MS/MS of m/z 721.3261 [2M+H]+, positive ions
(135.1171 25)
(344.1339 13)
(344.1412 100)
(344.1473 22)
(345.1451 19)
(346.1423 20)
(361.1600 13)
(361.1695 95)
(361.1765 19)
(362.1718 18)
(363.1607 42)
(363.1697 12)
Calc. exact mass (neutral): 360.1605
Which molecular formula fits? C20H25ClN2O2
Key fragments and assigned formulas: 344.1412 C20H23ClNO2+, 135.1171 C10H15+
Any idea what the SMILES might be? NC(=O)CC(NC(=O)C12CC3CC(CC(C3)C1)C2)c1cccc(Cl)c1
Which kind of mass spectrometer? Bruker timsTOF Pro 2
Which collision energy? 40 eV
